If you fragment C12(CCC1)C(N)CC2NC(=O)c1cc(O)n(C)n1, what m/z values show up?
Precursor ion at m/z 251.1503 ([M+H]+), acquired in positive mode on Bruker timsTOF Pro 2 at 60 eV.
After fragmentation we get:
<5%: 94.0646 [C6H8N+] / 80.0498 [C5H6N+] / 67.0417 [C4H5N+] | 5-30%: 91.0552 [C7H7+] / 82.0653 [C5H8N+] / 77.0391 [C6H5+] / 68.0135 [C3H2NO+] | >30%: 125.0354 [C5H5N2O2+]
